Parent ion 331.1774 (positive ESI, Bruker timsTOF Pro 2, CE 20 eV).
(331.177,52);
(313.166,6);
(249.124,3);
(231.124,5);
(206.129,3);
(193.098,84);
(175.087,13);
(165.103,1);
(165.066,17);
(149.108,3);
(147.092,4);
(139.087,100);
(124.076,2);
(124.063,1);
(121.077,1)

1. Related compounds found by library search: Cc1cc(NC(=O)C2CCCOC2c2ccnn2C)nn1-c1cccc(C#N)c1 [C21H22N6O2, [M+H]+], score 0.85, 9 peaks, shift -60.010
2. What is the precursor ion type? [M+H]+
3. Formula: C17H22N4O3
4. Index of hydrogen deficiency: 9
5. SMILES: COc1cccnc1N(C)C(=O)C1CCCOC1c1ccnn1C
